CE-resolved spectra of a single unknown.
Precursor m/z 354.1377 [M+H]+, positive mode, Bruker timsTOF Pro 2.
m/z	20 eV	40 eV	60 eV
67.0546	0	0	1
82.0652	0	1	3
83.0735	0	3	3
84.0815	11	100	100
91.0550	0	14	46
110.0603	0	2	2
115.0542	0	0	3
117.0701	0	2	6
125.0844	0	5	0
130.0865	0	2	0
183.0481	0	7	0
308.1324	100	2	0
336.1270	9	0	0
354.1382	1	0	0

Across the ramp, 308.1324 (C16H22NO3S+) is the base peak at the low end and 84.0815 (C5H10N+) at the high end.
Major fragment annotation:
308.1324 C16H22NO3S+, 91.0550 C7H7+, 84.0815 C5H10N+
Which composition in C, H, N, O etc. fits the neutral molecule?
C17H23NO5S
Molecular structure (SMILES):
O=C(O)C1CCCCN1C(=O)CS(=O)(=O)CCCc1ccccc1
